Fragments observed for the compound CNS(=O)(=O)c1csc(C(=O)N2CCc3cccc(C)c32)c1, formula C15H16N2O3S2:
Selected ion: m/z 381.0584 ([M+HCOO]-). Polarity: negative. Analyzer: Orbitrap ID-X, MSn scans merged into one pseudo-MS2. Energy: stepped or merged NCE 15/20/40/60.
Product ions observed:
high (30-100%): 335.0526 [C15H15N2O3S2-] 91.9811 [CH2NO2S-] 64.9701 [HO2S-]. mid (5-30%): 242.0644 [C14H12NOS-] 63.9623 [O2S-]. low (0-5%): 175.9845 [C5H6NO2S2-] 56.9803 44.9979.
